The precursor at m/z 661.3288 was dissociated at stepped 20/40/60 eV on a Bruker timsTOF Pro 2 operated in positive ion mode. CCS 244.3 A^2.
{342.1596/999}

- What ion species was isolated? [2M+Na]+
- Exact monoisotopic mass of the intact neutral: 319.1696
- Formula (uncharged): C17H22FN3O2
